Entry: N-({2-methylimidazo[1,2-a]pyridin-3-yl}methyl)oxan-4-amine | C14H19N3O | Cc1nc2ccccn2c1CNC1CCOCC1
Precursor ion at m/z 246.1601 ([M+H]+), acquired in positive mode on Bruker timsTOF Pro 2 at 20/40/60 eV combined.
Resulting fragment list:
s, > 30 %: [246.1607,133.0764]
m, 5–30 %: [145.0765,118.0530,78.0344]
w, ≤ 5 %: [132.0685,131.0608]
